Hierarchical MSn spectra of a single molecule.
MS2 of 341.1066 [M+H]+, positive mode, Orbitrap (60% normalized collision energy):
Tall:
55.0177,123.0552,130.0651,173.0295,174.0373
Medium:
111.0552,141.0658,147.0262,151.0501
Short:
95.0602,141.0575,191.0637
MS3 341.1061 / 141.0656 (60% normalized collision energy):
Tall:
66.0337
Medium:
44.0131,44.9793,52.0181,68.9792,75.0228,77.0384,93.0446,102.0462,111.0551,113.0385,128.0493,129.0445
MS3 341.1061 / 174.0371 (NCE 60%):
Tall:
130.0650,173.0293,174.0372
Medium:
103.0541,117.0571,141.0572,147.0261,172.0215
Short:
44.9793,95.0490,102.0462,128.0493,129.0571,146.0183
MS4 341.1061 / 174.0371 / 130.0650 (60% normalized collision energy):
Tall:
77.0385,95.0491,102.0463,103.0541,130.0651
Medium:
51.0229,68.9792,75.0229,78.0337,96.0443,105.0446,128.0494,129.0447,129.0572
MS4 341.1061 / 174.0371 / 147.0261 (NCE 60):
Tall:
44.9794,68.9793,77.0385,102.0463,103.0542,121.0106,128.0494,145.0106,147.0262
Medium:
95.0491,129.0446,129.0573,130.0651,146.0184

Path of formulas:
C17H17N4O2S+, minus C7H9N3O2 gives C10H8NS+, minus CS gives C9H8N+
C17H17N4O2S+, minus C7H9N3O2 gives C10H8NS+, minus CHN gives C9H7S+
Formula: C17H16N4O2S. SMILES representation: c1c(C)ncn(CC(=O)NCc2cccnc2-c2cccs2)c1=O.
